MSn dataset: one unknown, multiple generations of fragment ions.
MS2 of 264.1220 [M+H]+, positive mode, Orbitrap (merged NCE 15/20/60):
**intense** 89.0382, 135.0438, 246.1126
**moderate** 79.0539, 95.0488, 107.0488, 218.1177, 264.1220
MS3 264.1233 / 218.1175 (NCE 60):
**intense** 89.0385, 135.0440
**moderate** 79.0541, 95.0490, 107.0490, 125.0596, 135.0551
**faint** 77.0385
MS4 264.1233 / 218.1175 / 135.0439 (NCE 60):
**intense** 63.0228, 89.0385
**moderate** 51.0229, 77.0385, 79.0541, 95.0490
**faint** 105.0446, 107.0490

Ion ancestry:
C14H18NO4+, minus CH2O2 gives C13H16NO2+, minus C5H9N gives C8H7O2+
FORMULA	C14H17NO4
SMILES	C(O)c1ccc(C(=O)NCC2(C(=O)O)CCC2)cc1
